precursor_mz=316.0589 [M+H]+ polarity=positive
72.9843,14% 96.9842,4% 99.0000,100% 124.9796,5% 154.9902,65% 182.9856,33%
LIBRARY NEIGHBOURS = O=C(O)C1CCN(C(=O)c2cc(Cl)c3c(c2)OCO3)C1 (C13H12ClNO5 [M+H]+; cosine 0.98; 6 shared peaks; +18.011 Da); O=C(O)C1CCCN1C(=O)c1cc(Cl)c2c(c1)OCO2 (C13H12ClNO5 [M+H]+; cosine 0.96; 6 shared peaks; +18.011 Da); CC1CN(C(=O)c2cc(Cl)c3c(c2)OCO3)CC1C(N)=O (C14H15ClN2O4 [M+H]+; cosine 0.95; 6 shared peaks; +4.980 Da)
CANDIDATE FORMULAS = C8H11F2N3O8 (+0.6 ppm), C13H14ClNO6 (+2.1 ppm), C11H16ClF2NO3S (+2.8 ppm), C13H15FNO3PS (+7.0 ppm), C10H5F4N7O (+7.8 ppm); 67 CHNOPSFCl formulas within 10 ppm
FORMULA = C13H14ClNO6
FRAGMENTS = 182.9856 C8H4ClO3+, 154.9902 C7H4ClO2+, 124.9796 C6H2ClO+, 99.0000 C5H4Cl+, 96.9842 C5H2Cl+
SMILES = COCCN(CC(=O)O)C(=O)c1cc(Cl)c2c(c1)OCO2
INSTRUMENT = Bruker timsTOF Pro 2
COLLISION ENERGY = 60 eV
CCS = 167.0
